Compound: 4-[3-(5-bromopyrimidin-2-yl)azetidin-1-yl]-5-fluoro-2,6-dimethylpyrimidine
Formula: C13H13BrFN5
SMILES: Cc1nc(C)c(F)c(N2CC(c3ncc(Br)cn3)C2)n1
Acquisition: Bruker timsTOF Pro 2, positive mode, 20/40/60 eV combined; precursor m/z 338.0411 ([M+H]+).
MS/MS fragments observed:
strong (>30%): 154.078 [C7H9FN3+] 338.042 [C13H14BrFN5+]
medium (5-30%): 72.025 113.052 [C5H6FN2+]
weak (<5%): 86.041 118.053 184.972 [C6H6BrN2+] 196.972 [C7H6BrN2+] 297.015
